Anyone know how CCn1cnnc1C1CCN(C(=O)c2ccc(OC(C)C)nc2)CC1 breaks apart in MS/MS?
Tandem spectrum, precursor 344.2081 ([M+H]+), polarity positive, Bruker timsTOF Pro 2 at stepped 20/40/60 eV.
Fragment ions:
344.209, 45 [C18H26N5O2+]
302.162, 92 [C15H20N5O2+]
207.125, 10 [C10H15N4O+]
181.146, 100 [C9H17N4+]
179.130, 4 [C9H15N4+]
164.119, 6 [C9H14N3+]
164.072, 6 [C9H10NO2+]
153.114, 3 [C7H13N4+]
136.088, 4 [C7H10N3+]
122.024, 78 [C6H4NO2+]
98.072, 3 [C4H8N3+]
94.029, 14 [C5H4NO+]
82.066, 4 [C5H8N+]
